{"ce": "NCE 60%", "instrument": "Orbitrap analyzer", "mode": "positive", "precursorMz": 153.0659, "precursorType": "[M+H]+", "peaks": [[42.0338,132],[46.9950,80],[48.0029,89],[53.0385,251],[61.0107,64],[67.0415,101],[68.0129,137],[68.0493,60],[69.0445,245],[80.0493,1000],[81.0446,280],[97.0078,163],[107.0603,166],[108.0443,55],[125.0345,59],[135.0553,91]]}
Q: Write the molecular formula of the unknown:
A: C7H8N2O2
Q: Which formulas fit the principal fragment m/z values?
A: 135.0553 C7H7N2O+, 125.0345 C5H5N2O2+, 107.0603 C6H7N2+, 81.0446 C4H5N2+, 69.0445 C3H5N2+
Q: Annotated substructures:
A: carboxylic acid, pyrazole
Q: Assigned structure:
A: O=C(O)c1cnn2c1CCC2
